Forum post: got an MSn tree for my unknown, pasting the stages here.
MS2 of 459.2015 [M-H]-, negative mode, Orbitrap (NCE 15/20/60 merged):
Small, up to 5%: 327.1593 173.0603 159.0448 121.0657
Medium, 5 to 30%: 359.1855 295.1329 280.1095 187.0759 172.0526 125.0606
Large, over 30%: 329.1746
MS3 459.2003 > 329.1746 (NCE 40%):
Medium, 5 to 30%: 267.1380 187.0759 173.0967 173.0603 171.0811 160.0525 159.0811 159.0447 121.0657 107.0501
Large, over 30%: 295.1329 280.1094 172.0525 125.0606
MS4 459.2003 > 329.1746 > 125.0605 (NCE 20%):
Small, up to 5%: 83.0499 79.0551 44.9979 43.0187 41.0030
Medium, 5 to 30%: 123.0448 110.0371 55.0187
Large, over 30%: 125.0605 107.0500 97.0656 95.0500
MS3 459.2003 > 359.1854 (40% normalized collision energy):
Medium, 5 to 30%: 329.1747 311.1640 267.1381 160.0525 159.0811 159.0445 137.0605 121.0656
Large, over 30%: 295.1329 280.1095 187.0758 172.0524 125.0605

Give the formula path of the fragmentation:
C25H31O8- -(C5H6O4)-> C20H25O4- -(C13H16O2)-> C7H9O2-
C25H31O8- -(C4H4O3)-> C21H27O5-
{"formula": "C25H32O8", "smiles": "CC12C=CC(=O)C=C1CCC1C2C(O)CC2(C)C1CCC2(O)C(=O)COC(=O)CCC(=O)O", "name": "Prednisolone hemisuccinate"}
